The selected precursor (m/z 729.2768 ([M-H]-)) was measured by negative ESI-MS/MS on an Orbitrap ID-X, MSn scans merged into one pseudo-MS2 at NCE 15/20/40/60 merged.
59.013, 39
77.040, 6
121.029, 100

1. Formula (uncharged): C37H46O15
2. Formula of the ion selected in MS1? C37H45O15-
3. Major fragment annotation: 121.029 C7H5O2-; 77.040 C6H5-; 59.013 C2H3O2-
4. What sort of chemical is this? Carboxylic acids and derivatives
5. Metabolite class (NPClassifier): Terpenoids > Diterpenoids > Jatrophane diterpenoids
6. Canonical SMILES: C=C1C(OC(C)=O)C(OC(=O)c2ccccc2)C(OC(C)=O)C(C)(C)C2OC(O)(C(C)C2=O)C2(OC(C)=O)CC(C)C(OC(C)=O)C2C1OC(C)=O
7. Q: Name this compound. Kansuinin A
8. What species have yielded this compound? Euphorbia kansui
